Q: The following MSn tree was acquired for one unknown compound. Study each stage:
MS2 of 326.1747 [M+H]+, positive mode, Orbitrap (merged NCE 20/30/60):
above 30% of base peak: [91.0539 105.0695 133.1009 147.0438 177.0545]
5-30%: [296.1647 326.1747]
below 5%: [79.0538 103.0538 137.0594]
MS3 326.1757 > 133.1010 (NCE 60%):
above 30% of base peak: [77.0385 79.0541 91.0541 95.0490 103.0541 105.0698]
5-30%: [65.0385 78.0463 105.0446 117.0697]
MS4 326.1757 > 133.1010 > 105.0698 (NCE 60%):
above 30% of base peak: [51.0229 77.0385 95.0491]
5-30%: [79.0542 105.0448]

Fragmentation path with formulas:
C20H24NO3+ -(C10H11NO3)-> C10H13+ -(C2H4)-> C8H9+
1. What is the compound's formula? C20H23NO3
2. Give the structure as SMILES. CCc1ccc(CCNC(=O)c2ccc(C3(O)COC3)cc2)cc1
